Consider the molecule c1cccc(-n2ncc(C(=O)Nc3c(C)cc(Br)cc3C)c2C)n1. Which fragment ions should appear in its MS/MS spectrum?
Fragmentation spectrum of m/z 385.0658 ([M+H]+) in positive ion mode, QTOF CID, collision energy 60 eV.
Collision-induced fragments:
strong (>30%): 78.035 145.040 186.067
medium (5-30%): 117.058 119.061 131.061 197.992
weak (<5%): 117.046 130.066 158.072 160.088
Ion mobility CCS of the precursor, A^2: 186.6
